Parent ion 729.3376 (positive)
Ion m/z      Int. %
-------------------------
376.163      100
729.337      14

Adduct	[2M+Na]+
Formula	C20H23N3O3
Precursor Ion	C40H46N6NaO6+
Fragments	376.163 C20H23N3NaO3+
Rdbe	11
Instrument	Bruker timsTOF Pro 2
Collision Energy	20 eV
Ccs	271.1
